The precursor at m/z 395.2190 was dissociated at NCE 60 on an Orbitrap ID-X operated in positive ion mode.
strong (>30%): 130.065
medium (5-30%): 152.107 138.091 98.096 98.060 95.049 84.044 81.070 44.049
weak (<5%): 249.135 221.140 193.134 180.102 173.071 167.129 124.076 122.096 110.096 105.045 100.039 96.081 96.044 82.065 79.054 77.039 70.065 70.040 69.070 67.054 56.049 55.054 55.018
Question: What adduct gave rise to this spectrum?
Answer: [M+H]+
Question: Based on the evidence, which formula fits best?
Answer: C21H26N6O2
Question: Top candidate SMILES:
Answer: O=C(CCC(=O)N1CCC(c2ccccc2)=N1)N1CCCC(Cn2ccnn2)C1
